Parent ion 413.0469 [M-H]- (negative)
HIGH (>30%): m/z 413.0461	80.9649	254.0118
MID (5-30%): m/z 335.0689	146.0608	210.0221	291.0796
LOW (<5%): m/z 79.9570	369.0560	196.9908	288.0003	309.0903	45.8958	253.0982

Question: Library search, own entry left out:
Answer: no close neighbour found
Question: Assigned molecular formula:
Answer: C16H18N2O7S2
Question: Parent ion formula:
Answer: C16H17N2O7S2-
Question: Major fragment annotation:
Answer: 335.0689 C15H15N2O5S-, 254.0118 C10H8NO5S-, 80.9649 HO3S-
Question: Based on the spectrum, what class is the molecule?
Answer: Amino acids, peptides, and analogues
Question: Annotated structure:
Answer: CC1(C)SC2C(NC(=O)C(c3ccccc3)S(=O)(=O)O)C(=O)N2C1C(=O)O
Question: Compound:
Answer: Sulbenicillin
Question: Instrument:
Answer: Orbitrap ID-X
Question: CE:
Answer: 20% (normalized)
